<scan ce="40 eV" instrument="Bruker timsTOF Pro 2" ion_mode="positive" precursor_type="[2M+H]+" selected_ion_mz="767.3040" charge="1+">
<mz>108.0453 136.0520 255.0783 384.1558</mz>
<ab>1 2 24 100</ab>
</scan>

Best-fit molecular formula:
C20H21N3O5
Best-matching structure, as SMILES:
C1CC(C(=O)O)CCN1C(=O)c1ccc(NC(=O)c2cc(OC)ccn2)cc1
